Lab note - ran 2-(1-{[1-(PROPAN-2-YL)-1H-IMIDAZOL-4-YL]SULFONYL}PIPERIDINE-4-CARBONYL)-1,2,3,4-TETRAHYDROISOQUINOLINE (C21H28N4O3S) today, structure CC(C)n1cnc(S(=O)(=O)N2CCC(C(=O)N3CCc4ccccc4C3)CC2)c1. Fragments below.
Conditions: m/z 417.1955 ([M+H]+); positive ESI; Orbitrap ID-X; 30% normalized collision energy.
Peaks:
134.096 22 C9H12N+
157.043 3 C6H9N2OS+
159.058 7 C6H11N2OS+
191.048 2 C6H11N2O3S+
202.064 10 C7H12N3O2S+
256.111 72 C11H18N3O2S+
284.106 100 C12H18N3O3S+
307.111 19 C15H19N2O3S+
417.195 47 C21H29N4O3S+
